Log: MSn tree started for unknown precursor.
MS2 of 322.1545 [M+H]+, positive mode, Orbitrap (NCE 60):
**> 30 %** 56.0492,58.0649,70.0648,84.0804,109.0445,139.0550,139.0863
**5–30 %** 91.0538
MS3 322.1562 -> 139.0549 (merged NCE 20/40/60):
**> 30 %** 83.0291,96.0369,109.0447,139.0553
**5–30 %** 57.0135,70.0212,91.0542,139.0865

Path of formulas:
C16H21FN3O3+ -(C8H13N3O2)-> C8H8FO+
Formula: C16H20FN3O3
Smiles: COc1cc(F)cc(CNC(=O)N2CCN(C3CC3)C(=O)C2)c1
